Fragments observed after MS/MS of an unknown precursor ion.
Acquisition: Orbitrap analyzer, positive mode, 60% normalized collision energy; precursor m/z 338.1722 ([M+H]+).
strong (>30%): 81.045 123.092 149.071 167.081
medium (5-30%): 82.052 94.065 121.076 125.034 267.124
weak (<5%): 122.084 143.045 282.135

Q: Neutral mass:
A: 337.1651
Q: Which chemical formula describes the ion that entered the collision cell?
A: C17H20N7O+
Q: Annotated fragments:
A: 149.071 C8H9N2O+, 123.092 C7H11N2+, 81.045 C4H5N2+
Q: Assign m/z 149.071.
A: C8H9N2O+
Q: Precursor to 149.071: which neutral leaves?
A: C9H11N5
Q: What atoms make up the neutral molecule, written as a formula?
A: C17H19N7O
Q: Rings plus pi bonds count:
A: 12
Q: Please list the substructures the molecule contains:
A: amide, benzene ring, imidazole
Q: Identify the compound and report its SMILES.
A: c1(-c2cccc(NC(=O)c3cnc4n3CCCC4)c2)nnnn1CC
